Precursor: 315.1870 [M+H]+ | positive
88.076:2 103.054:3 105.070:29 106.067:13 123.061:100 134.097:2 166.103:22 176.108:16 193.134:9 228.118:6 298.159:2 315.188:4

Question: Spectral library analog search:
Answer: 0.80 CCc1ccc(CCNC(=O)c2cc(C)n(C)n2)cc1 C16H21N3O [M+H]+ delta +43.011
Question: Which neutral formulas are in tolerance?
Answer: C11H25ClF2N6 (0.0 ppm), C19H23FN2O (+0.9 ppm), C9H24F2N8S (-4.9 ppm), C18H28ClFO (-4.9 ppm); 23 CHNOPSFCl formulas within 10 ppm
Question: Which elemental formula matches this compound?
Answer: C19H23FN2O
Question: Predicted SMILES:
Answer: CCN(C(=O)CC(N)c1ccccc1)C(C)c1ccc(F)cc1
Question: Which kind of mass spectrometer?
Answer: Bruker timsTOF Pro 2
Question: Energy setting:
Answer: 20 eV
Question: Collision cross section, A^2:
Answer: 176.9
